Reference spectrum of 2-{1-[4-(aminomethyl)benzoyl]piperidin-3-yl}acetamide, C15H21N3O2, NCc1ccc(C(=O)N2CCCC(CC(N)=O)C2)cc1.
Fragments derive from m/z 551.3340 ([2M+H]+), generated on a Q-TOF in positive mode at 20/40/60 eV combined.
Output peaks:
peak,Peak m/z,I
1,125.108,0.03
2,134.060,0.37
3,259.145,0.33
4,276.171,1.00
CCS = 236.2
